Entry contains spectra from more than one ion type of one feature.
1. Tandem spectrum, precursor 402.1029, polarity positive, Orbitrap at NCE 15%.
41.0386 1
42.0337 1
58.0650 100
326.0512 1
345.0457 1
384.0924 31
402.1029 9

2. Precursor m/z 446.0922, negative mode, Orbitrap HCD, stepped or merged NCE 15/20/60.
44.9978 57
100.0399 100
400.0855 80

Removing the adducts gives 401.0956 from 402.1029 as [M+H]+; 401.0940 from 446.0922 as [M+HCOO]-.
From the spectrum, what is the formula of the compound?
C20H17ClFN3O3
Major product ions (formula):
from the [M+HCOO]- precursor, 400.0855 C20H16ClFN3O3-; 100.0399 C4H6NO2-
2D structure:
CC(CO)NC(=O)c1cc(-c2ccc(Cl)cc2)nn(-c2cccc(F)c2)c1=O
